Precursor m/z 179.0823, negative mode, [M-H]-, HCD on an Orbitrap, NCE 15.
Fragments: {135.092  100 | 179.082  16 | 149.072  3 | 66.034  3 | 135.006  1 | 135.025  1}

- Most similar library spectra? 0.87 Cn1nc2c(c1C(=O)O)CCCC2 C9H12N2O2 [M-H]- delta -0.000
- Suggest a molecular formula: C9H12N2O2
- Major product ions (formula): 149.072 C8H9N2O-; 135.092 C8H11N2-
- Functional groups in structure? carboxylic acid, pyrazole
- Structure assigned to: 2-(4,5,6,7-tetrahydro-1H-indazol-3-yl)acetic acid
- Any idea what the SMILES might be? O=C(O)Cc1n[nH]c2c1CCCC2
